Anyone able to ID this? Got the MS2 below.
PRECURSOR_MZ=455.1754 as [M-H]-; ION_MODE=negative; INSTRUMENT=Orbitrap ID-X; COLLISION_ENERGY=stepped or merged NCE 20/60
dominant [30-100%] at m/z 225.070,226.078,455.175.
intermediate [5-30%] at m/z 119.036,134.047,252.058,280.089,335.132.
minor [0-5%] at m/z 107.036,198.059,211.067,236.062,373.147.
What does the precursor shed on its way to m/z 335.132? C5H4N4. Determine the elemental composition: C24H21FN8O. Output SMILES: O=C(Nc1ccc2nc(-c3cccc(F)c3)[nH]c2c1)C1CCN(c2ccc3nncn3n2)CC1.
